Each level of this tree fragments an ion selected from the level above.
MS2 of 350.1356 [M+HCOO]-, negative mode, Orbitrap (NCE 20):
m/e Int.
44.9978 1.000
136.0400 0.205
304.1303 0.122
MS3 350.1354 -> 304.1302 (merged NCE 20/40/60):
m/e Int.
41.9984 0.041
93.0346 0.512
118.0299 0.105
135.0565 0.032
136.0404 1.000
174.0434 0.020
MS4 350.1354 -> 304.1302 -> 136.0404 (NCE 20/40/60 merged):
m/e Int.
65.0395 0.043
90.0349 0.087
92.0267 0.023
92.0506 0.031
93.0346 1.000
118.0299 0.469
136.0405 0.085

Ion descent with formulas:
C16H20N3O6- -(CH2O2)-> C15H18N3O4- -(C8H12N2O2)-> C7H6NO2-
- Which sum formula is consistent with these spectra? C15H19N3O4
- SMILES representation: CC1CCNC(=O)C1NC(=O)COc1ccc(C(N)=O)cc1
